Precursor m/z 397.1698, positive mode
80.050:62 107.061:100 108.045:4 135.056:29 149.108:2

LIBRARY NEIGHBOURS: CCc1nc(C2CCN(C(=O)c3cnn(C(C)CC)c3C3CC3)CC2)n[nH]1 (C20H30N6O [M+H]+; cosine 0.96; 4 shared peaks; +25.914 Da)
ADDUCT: [M+H]+
NEUTRAL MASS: 396.1620
FORMULA: C21H24N4O2S
PRECURSOR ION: C21H25N4O2S+
FRAGMENTS: 135.056 C7H7N2O+; 107.061 C6H7N2+
SMILES: COc1ccc(C)cc1-c1csc(NC(=O)c2cnn(C(C)C)c2C2CC2)n1
NAME: 5-cyclopropyl-N-[4-(2-methoxy-5-methylphenyl)-1,3-thiazol-2-yl]-1-(propan-2-yl)-1H-pyrazole-4-carboxamide
INSTRUMENT: Bruker timsTOF Pro 2
COLLISION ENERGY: 60 eV
CCS: 199.9
